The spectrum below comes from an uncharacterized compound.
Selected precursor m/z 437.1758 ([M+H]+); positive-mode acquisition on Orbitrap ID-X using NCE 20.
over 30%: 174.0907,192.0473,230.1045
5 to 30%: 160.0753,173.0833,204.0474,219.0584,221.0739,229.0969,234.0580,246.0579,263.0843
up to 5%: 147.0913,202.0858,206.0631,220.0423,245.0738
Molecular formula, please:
C22H24N6O2S
Name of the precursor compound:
2-[1-(2-ethylphenyl)tetrazol-5-yl]sulfanyl-N-[2-(6-methoxy-1H-indol-3-yl)ethyl]acetamide
Structural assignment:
CCc1ccccc1-n1nnnc1SCC(=O)NCCc1c[nH]c2cc(OC)ccc12
